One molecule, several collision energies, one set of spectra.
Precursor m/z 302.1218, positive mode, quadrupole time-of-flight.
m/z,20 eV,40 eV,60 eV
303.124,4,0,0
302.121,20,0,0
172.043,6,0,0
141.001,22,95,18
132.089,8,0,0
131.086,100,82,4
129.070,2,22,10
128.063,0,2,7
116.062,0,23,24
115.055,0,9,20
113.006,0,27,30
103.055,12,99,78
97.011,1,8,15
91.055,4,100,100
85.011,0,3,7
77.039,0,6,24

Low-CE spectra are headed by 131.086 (C10H11+); high-CE spectra are headed by 91.055 (C7H7+).
Adduct	[M+H]+
Fragments	141.001 C6H5O2S+; 131.086 C10H11+; 129.070 C10H9+; 116.062 C9H8+; 115.055 C9H7+; 113.006 C5H5OS+; 103.055 C8H7+; 97.011 C5H5S+
Formula	C17H19NO2S
Smiles	CN(Cc1ccc(C(=O)O)s1)CC1(c2ccccc2)CC1
